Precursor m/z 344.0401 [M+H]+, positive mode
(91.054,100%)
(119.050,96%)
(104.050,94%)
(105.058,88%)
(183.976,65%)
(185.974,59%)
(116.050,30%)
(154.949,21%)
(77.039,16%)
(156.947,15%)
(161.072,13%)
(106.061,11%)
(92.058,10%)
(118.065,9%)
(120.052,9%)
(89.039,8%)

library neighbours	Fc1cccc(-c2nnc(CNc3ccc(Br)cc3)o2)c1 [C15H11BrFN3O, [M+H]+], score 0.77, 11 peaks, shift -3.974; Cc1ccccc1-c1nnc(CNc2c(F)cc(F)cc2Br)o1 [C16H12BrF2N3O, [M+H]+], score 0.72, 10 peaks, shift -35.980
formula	C16H14BrN3O
smiles	Cc1ccccc1-c1nnc(CNc2ccc(Br)cc2)o1
instrument	Bruker timsTOF Pro 2
collision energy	60 eV
ccs	172.8
